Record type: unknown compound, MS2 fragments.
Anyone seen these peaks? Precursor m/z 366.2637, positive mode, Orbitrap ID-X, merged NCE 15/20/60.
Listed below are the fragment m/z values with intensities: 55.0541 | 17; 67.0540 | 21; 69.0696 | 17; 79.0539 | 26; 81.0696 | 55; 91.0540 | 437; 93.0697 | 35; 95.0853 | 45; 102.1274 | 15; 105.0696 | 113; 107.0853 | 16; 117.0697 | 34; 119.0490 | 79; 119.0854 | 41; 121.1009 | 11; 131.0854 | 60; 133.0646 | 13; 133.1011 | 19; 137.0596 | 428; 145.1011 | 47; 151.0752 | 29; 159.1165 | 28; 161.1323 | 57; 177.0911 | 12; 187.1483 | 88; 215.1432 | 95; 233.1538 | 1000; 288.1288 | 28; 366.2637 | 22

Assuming [M+NH4]+, what neutral mass results? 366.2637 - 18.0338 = 348.2299 Da.
Within 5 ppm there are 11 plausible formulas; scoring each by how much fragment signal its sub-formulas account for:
C21H32O4 -0.5 ppm, 96%
C14H32N6O2S -2.5 ppm, 41%
C22H33FS +3.4 ppm, 41%
C22H28N4 -4.4 ppm, 41%
m/z 233.1538 -> C15H21O2+ (from C21H32O4); no match within C22H28N4.
Fragment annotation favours C21H32O4, with a -0.5 ppm error and RDBE of 6.
Main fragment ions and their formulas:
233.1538 C15H21O2+, loss of C6H15NO2
215.1432 C15H19O+, loss of C6H17NO3
187.1483 C14H19+, loss of C7H17NO4
161.1323 C12H17+, loss of C9H19NO4
137.0596 C8H9O2+, loss of C13H27NO2
131.0854 C10H11+, loss of C11H25NO4
119.0490 C8H7O+, loss of C13H29NO3
105.0696 C8H9+, loss of C13H27NO4
91.0540 C7H7+, loss of C14H29NO4
Verdict: C(C(=O)OC1CC(C(=C)C(=O)O)CC2C(=C)CCCC12C)C(C)CC (formula C21H32O4).
Compound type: Sesquiterpenoids
